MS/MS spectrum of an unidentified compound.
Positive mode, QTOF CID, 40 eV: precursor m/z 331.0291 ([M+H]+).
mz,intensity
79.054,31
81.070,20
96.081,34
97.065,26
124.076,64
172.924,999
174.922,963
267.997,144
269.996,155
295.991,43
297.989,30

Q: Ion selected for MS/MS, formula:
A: C12H16BrN2O4+
Q: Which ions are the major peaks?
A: 295.991 C12H11BrNO3+, 267.997 C11H11BrNO2+, 172.924 C5H2BrO2+, 124.076 C7H10NO+, 96.081 C6H10N+, 79.054 C6H7+
Q: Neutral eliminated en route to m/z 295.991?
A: H5NO
Q: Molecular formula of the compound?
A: C12H15BrN2O4
Q: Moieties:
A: amide; alcohol; piperidine; furan; aryl bromide
Q: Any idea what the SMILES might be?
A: NC(=O)CC1(O)CCCN(C(=O)c2cc(Br)co2)C1
